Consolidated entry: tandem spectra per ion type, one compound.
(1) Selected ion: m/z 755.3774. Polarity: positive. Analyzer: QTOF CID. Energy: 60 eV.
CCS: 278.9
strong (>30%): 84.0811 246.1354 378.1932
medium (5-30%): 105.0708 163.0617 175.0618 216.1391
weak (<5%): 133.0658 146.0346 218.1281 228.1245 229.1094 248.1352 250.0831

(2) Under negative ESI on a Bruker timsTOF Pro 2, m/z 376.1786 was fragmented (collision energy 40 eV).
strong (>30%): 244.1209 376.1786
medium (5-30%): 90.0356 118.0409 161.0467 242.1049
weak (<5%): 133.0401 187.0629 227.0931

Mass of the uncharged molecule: 377.1851 from 755.3774 as [2M+H]+, 377.1859 from 376.1786 as [M-H]-.
What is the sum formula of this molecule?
C21H23N5O2
Product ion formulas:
from the [2M+H]+ precursor, 378.1932 C21H24N5O2+; 246.1354 C12H16N5O+; 216.1391 C14H18NO+; 163.0617 C7H7N4O+; 84.0811 C5H10N+
Structural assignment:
O=C(NC1CCN(C(=O)CCc2ccccc2)CC1)c1cccc2nn[nH]c12
